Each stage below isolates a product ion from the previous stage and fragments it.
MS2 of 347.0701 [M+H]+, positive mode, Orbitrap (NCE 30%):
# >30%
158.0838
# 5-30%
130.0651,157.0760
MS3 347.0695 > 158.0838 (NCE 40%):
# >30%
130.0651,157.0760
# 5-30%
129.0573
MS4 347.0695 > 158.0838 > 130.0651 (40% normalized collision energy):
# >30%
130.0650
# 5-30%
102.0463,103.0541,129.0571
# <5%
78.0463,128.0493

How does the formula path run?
C16H15N2O5S+ -(C6H5O5S)-> C10H10N2+ -(CH2N)-> C9H8N+
1. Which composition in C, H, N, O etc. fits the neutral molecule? C16H14N2O5S
2. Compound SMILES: Cc1oc(C(=O)O)cc1S(=O)(=O)N(C)c1cccc2cccnc12
